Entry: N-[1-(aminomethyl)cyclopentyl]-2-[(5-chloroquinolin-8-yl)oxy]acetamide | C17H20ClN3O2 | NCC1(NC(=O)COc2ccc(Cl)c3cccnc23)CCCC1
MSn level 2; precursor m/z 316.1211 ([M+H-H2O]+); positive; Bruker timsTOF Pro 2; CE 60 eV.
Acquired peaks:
77.040	4
95.061	20
99.022	5
109.077	15
110.085	9
116.049	5
126.034	19
127.043	20
137.108	5
138.116	10
151.018	4
162.011	81
164.027	8
179.014	16
191.015	12
192.022	100
CCS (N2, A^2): 180.2
